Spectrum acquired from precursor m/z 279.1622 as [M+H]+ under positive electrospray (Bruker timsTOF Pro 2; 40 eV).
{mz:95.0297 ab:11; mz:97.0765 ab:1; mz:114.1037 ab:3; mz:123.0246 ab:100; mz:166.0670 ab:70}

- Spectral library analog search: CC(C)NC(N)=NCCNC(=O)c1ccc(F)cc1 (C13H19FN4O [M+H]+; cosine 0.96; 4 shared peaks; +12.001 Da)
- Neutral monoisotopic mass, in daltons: 278.1543
- Possible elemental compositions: C11H20F2N4O2 (-1.8 ppm), C14H19FN4O (+2.3 ppm), C12H24FN2O2P (-3.7 ppm), C7H16F2N10 (+7.8 ppm), C11H23FN4OS (-9.8 ppm); 15 CHNOPSFCl formulas within 10 ppm
- Proposed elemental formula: C14H19FN4O
- Assigned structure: C=C(C)CNC(N)=NCCNC(=O)c1ccc(F)cc1
